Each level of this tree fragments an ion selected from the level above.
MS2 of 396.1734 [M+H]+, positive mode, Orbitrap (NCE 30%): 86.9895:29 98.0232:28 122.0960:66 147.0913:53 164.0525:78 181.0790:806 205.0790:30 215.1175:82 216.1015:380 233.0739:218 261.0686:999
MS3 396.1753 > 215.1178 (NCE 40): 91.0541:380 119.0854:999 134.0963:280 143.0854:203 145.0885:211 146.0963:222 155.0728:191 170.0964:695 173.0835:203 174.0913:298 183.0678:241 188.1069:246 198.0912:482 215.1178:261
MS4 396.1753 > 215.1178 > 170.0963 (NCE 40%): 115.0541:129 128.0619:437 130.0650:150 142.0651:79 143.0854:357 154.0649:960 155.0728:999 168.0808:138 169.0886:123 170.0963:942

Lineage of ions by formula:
C22H26N3O2S+ -(C9H11NOS)-> C13H15N2O+ -(CH3NO)-> C12H12N+
1. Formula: C22H25N3O2S
2. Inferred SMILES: Cc1cc(C)c(NC(=O)CC2SC(Nc3ccc(C)c(C)c3)=NC2=O)c(C)c1
